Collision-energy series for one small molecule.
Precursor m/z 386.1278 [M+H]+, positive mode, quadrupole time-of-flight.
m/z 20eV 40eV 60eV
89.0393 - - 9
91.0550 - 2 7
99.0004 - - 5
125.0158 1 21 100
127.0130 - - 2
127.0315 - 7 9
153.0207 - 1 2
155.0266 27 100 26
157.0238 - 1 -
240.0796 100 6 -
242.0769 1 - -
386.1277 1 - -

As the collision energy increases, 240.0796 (C12H15ClNO2+) gives way to 125.0158 (C7H6Cl+) as the dominant ion.
FORMULA: C20H20ClN3O3
SMILES: COc1cccc(Cl)c1CN1CCOCC1c1nc(-c2ccccc2)no1
NAME: 4-[(2-chloro-6-methoxyphenyl)methyl]-3-(3-phenyl-1,2,4-oxadiazol-5-yl)morpholine
